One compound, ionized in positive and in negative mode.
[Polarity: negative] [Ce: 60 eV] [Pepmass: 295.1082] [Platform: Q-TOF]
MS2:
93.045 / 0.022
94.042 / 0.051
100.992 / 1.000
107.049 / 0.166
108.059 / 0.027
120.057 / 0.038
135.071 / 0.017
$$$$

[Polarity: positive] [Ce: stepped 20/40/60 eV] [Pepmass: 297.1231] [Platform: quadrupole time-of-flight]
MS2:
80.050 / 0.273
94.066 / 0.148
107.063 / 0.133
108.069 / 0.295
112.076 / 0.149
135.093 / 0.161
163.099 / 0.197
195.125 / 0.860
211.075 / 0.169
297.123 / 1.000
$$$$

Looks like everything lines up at 296.1155 from 295.1082 as [M-H]-, 296.1158 from 297.1231 as [M+H]+ neutral.
FORMULA: C12H17ClN6O
FRAGMENTS: from the [M+H]+ precursor, 195.125 C9H15N4O+, 163.099 C8H11N4+, 112.076 C6H10NO+, 108.069 C6H8N2+, 80.050 C5H6N+
SMILES: COC1CN(CCn2cc(Cl)cn2)CC1c1c[nH]nn1
NAME: 4-[(3S,4S)-1-[2-(4-chloro-1H-pyrazol-1-yl)ethyl]-4-methoxypyrrolidin-3-yl]-1H-1,2,3-triazole
